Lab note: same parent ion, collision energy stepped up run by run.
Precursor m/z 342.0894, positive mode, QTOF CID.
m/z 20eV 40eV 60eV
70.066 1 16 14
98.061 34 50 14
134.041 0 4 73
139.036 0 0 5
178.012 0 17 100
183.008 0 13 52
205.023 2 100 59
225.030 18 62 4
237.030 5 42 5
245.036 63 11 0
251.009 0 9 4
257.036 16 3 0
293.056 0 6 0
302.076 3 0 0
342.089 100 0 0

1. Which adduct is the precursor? [M+H]+
2. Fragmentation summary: 257.036 C11H8F3N2S+; 245.036 C10H8F3N2S+; 237.030 C11H7F2N2S+; 205.023 C10H6FN2S+; 98.061 C5H8NO+; 70.066 C4H8N+
3. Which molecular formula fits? C15H14F3N3OS
4. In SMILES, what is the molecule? O=C(Nc1nc(-c2ccccc2C(F)(F)F)cs1)C1CCNC1
